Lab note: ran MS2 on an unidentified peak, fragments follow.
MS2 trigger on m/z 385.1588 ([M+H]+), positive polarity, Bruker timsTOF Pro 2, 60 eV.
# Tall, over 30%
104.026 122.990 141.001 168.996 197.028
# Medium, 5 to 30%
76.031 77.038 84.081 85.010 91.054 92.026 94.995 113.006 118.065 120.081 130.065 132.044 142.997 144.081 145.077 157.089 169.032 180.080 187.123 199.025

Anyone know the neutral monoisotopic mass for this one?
384.1508
Which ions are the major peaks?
197.028 C9H9O3S+, 168.996 C7H5O3S+, 141.001 C6H5O2S+
Peak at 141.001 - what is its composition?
C6H5O2S+
List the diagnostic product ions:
91.054 = benzyl/tropylium
Molecular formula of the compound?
C21H24N2O3S
Compute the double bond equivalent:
11
SMILES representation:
CCS(=O)(=O)c1cccc(C(=O)N2CC3CCCN3Cc3ccccc32)c1
